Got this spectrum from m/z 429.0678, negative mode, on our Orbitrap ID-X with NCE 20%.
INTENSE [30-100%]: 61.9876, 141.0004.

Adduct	[M-H]-
Formula	C21H19ClN2O4S
